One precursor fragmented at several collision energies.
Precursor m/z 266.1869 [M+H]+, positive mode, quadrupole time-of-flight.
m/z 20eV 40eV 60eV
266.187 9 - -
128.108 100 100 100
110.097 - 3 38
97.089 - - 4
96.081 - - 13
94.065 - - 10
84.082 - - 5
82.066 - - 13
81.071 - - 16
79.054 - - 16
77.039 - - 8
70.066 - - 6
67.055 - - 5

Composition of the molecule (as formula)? C14H23N3O2. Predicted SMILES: OCC1CCCN(Cc2nc(C3CCCC3)no2)C1.
